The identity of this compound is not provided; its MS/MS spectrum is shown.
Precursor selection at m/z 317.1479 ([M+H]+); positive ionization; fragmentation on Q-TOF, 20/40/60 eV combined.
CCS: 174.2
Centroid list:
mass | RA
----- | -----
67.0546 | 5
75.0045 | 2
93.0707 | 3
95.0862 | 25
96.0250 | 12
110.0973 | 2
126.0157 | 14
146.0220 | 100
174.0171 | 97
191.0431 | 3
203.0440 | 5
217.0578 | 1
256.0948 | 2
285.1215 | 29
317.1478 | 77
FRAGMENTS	285.1215 C14H16F3N2O+, 174.0171 C7H3F3NO+, 146.0220 C6H3F3N+
NEUTRAL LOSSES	CH4O (methanol) to 285.1215
FORMULA	C15H19F3N2O2
RDBE	6
GROUPS	amide; methoxy; pyridine; piperidine; trifluoromethyl
NAME	5-[4-(methoxymethyl)-4-methylpiperidine-1-carbonyl]-2-(trifluoromethyl)pyridine
SMILES	COCC1(C)CCN(C(=O)c2ccc(C(F)(F)F)nc2)CC1
